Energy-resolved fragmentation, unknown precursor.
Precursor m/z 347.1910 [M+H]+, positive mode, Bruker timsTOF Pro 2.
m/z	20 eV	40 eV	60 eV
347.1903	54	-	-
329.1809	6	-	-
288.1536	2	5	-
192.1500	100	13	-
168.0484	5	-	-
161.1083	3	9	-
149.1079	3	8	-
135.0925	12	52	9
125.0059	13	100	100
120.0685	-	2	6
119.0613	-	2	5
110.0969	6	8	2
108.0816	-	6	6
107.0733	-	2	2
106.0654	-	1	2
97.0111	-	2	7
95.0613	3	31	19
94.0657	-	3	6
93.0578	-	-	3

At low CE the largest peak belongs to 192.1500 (C11H18N3+); by high CE, 125.0059 (C6H5OS+) is largest.
1. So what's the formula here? C18H26N4OS
2. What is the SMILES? Cc1ccc(C(=O)N(C)CC2CCCN(C)C2c2cnn(C)c2)s1
